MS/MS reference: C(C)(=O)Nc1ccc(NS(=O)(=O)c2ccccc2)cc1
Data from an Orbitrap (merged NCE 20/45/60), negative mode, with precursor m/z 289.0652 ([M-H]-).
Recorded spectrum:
| Peak m/z | Relative intensity |
| --- | --- |
| 93.0341 | 4 |
| 133.0402 | 5 |
| 141.0010 | 26 |
| 148.0636 | 14 |
| 149.0714 | 17 |
| 182.0843 | 14 |
| 225.1027 | 9 |
| 289.0645 | 100 |
